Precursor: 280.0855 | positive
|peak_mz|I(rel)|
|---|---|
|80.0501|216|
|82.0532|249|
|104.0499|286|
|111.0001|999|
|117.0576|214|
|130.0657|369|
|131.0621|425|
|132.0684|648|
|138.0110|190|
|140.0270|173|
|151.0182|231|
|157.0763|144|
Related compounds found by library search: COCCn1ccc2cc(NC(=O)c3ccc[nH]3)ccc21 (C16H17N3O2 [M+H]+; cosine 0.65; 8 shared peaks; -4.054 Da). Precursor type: [M+H]+. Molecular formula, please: C13H14ClN3O2. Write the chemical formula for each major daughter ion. 111.0001 C6H4Cl+. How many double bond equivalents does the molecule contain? 8. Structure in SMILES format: CC(C)(O)C(=O)Nc1cnn(-c2ccc(Cl)cc2)c1. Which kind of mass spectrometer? Bruker timsTOF Pro 2. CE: 60 eV. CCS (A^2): 170.7.
